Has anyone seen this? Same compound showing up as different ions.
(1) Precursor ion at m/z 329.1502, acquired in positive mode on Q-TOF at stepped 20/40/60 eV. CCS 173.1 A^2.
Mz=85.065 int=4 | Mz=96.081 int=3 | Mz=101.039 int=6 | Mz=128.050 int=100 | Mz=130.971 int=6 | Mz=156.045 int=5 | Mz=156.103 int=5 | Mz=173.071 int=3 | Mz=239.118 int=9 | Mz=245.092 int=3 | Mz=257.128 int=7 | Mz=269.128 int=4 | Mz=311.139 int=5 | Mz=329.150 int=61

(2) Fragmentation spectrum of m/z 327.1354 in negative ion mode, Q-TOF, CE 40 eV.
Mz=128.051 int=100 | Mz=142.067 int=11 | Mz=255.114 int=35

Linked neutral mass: 328.1429 from 329.1502 as [M+H]+, 328.1427 from 327.1354 as [M-H]-
- Top-ranked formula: C18H20N2O4
- Annotate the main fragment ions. from the [M-H]- precursor, 255.114 C15H15N2O2-; 128.051 C9H6N-
- Write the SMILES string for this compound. O=C(O)CCN(CC1CCCO1)C(=O)c1nccc2ccccc12
